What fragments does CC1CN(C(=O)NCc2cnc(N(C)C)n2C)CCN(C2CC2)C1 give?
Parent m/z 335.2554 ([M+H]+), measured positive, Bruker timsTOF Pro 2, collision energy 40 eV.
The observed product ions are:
181.109 100 C8H13N4O+
166.086 8 C7H10N4O+
138.103 51 C7H12N3+
126.104 9 C6H12N3+
125.095 3
124.088 4 C6H10N3+
96.069 3 C5H8N2+
95.061 3 C5H7N2+
Ion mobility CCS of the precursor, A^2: 184.4
